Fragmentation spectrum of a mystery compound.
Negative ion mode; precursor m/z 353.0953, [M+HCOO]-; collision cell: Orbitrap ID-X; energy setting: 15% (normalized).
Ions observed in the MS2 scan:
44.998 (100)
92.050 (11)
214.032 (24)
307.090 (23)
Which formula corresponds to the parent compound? C18H16N2OS. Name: 1-phenyl-3-(2-(thiophen-3-yl)benzyl)urea. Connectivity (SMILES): O=C(NCc1ccccc1-c1ccsc1)Nc1ccccc1.
